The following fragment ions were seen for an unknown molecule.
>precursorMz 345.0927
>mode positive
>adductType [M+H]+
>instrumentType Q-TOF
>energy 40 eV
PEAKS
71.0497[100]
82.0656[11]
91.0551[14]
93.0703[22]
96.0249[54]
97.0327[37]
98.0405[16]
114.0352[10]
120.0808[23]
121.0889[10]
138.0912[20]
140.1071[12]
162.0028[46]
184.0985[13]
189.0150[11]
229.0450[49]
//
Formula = C14H17FN2O5S
Smiles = O=C(O)C1C(C2CCCO2)CCN1S(=O)(=O)c1cncc(F)c1
